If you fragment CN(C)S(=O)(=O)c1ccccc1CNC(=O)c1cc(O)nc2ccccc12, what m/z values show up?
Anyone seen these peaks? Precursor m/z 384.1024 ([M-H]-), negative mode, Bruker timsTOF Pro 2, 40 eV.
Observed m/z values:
[108.012, 10%]|[116.051, 10%]|[144.045, 100%]|[384.101, 5%]
Ion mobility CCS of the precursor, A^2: 197.0
